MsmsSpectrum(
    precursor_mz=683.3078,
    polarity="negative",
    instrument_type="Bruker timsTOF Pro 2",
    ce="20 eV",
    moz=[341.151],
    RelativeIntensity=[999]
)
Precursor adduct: [2M-H]-. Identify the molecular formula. C19H22N2O4. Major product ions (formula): 341.151 C19H21N2O4-.
